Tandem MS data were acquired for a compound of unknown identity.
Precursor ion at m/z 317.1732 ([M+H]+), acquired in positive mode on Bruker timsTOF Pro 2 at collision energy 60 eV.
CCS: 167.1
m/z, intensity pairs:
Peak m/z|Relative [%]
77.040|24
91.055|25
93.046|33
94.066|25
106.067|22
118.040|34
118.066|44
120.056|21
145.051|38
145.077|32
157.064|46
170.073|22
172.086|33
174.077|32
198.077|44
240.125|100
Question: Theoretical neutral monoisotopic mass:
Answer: 316.1648
Question: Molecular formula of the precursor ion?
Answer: C15H21N6O2+
Question: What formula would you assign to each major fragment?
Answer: 240.125 C13H14N5+; 198.077 C10H8N5+; 118.066 C8H8N+
Question: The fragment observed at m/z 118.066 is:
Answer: C8H8N+
Question: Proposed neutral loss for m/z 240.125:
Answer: C2H7NO2
Question: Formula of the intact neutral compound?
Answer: C15H20N6O2
Question: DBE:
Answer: 9
Question: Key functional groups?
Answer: amide, alcohol, aniline nitrogen, piperidine, pyrazole
Question: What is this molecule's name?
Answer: 2-{3-hydroxy-1-[6-(1H-pyrazol-1-yl)pyrazin-2-yl]piperidin-3-yl}-N-methylacetamide
Question: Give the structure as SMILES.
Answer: CNC(=O)CC1(O)CCCN(c2cncc(-n3cccn3)n2)C1
